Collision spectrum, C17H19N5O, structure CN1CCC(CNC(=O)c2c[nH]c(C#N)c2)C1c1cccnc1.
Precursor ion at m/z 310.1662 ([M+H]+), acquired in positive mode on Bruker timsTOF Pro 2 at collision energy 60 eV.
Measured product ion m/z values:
80.0500 / 134; 91.0293 / 176; 92.0500 / 59; 96.0811 / 361; 117.0577 / 195; 118.0653 / 175; 119.0244 / 999; 120.0812 / 322; 130.0659 / 135; 132.0808 / 53; 144.0811 / 58
CCS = 181.4
